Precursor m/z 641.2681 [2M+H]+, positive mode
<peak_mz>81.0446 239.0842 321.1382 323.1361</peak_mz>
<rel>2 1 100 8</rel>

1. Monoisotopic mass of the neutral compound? 320.1307
2. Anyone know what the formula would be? C15H20N4O2S
3. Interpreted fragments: 321.1382 C15H21N4O2S+
4. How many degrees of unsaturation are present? 8
5. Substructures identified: aniline nitrogen; sulfonamide; benzene ring; imidazole
6. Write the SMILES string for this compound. CCS(=O)(=O)N1CCc2c(cccc2NCc2ncc[nH]2)C1
7. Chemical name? 2-(ethanesulfonyl)-N-[(1H-imidazol-2-yl)methyl]-1,2,3,4-tetrahydroisoquinolin-5-amine
8. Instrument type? Bruker timsTOF Pro 2
9. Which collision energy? 40 eV
10. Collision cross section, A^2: 231.5
